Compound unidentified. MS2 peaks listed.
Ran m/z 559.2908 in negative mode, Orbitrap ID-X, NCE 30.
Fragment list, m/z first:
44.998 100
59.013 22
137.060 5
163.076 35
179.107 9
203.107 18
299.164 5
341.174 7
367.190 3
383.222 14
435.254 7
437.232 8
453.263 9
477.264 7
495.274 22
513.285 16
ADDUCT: [M+HCOO]-
FORMULA: C30H42O7
NP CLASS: Terpenoids / Triterpenoids
SMILES: CC1(C)C(=O)C(O)=CC2C1=CCC1C2(C)C(=O)CC2(C)C(C(C)(O)C(=O)C=CC(C)(C)O)C(O)CC12C
NAME: Cucurbitacin I
